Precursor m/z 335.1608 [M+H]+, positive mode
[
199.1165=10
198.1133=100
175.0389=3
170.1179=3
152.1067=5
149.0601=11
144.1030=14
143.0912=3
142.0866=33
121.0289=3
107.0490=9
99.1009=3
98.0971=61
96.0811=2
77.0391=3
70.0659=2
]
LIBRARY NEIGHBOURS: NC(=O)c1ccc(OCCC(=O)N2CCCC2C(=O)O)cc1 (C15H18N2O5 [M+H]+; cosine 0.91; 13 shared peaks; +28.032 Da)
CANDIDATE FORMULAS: C10H19F5N6O (-1.6 ppm), C13H18F4N6 (+1.8 ppm), C17H22N2O5 (+2.0 ppm), C15H19FN6O2 (-5.5 ppm), C16H23N4O2P (-7.0 ppm); 49 CHNOPSFCl formulas within 10 ppm
FORMULA: C17H22N2O5
FRAGMENTS: 198.1133 C10H16NO3+, 149.0601 C9H9O2+, 144.1030 C7H14NO2+, 142.0866 C7H12NO2+, 98.0971 C6H12N+
SMILES: CC1CCCN(C(=O)CCOc2ccc(C(N)=O)cc2)C1C(=O)O
INSTRUMENT: Bruker timsTOF Pro 2
COLLISION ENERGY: 40 eV
CCS: 168.7
